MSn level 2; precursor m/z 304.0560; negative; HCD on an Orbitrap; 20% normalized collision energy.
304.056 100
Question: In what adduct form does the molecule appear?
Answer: [M-H]-
Question: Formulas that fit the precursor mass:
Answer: C14H12FN3O2S (-0.5 ppm), C16H16ClNOS (-2.7 ppm), C10H15ClF3NO4 (-2.9 ppm), C17H11N3OS (+3.3 ppm); 28 CHNOPSFCl formulas within 5 ppm
Question: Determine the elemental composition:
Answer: C14H12FN3O2S
